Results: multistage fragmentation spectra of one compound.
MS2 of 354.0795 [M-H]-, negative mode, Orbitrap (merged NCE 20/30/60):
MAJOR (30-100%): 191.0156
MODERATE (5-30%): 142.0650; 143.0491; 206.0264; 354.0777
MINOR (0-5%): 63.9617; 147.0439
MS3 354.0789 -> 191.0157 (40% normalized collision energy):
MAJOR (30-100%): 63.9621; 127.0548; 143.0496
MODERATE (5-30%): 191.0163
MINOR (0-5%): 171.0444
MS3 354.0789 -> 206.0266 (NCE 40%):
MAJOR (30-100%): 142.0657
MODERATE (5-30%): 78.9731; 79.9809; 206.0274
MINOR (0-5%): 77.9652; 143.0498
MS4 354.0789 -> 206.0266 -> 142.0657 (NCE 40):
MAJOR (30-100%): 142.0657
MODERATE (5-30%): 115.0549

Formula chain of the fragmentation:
C19H16NO4S- -(C9H8O2)-> C10H8NO2S-
Molecular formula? C19H17NO4S
Please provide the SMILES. O=C(O)C(Cc1ccccc1)NS(=O)(=O)c1ccc2ccccc2c1
